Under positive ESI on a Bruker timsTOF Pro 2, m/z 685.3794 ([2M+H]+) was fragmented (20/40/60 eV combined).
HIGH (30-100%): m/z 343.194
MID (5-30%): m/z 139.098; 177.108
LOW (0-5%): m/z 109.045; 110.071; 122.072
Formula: C19H23FN4O
Fragments: 177.108 C12H14F+; 139.098 C6H11N4+
Diagnostic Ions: 109.045 = fluorobenzyl
Rdbe: 10
Name: N-[(4-cyclopropyl-4H-1,2,4-triazol-3-yl)methyl]-1-(3-fluorophenyl)cyclohexane-1-carboxamide
Smiles: O=C(NCc1nncn1C1CC1)C1(c2cccc(F)c2)CCCCC1
